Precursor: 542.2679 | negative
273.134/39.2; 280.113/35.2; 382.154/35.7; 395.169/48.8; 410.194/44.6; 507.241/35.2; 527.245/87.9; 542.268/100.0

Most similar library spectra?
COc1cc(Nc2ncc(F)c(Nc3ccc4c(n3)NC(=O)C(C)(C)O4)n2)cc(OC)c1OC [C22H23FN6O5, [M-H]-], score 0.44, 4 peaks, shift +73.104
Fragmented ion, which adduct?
[M-H]-
Identify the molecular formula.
C27H35F2N7O3
Peak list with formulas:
527.245 C26H31F2N7O3-; 410.194 C20H24N7O3-
Count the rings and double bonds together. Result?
13
To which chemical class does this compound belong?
Organoheterocyclic compounds > Pyrimidodiazepines
Structural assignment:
COc1cc(C(=O)NC2CCN(C)CC2)ccc1Nc1ncc2c(n1)N(C1CCCC1)CC(F)(F)C(=O)N2C
Instrument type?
Orbitrap ID-X
CE:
45% (normalized)
